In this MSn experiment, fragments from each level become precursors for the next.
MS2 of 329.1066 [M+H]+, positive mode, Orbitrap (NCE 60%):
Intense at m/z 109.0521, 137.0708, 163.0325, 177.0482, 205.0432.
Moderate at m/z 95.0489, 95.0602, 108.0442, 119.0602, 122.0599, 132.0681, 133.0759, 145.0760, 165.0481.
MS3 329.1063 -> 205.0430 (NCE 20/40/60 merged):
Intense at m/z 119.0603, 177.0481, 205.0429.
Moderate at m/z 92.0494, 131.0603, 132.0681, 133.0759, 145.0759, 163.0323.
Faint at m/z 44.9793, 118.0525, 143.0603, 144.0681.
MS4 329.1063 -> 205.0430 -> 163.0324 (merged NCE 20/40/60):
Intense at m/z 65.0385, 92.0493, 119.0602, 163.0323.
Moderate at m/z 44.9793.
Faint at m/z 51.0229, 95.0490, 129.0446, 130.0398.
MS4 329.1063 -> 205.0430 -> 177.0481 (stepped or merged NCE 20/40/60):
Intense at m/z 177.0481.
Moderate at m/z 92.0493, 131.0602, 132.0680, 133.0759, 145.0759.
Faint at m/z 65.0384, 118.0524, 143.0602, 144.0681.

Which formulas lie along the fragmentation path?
C16H17N4O2S+ -(C6H8N2O)-> C10H9N2OS+ -(C2H2O)-> C8H7N2S+
C16H17N4O2S+ -(C6H8N2O)-> C10H9N2OS+ -(CO)-> C9H9N2S+
Question: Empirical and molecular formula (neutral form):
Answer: C16H16N4O2S
Question: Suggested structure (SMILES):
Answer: Cc1ccc(C=NNC(=O)CSc2nc3ccccc3n2C)o1
